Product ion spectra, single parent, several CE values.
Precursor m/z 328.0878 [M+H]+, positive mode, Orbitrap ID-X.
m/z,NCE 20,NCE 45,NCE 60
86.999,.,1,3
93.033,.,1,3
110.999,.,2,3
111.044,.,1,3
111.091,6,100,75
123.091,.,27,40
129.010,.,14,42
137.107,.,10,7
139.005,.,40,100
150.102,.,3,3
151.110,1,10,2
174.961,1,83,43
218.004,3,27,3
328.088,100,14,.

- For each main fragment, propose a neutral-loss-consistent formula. 218.004 C8H9ClNO2S+, 174.961 C6H4ClO2S+, 151.110 C8H13N3+, 137.107 C8H13N2+, 123.091 C7H11N2+, 111.091 C6H11N2+
- Identify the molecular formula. C14H18ClN3O2S
- Any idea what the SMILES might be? Cc1nn(CCNS(=O)(=O)c2ccc(Cl)cc2)c(C)c1C
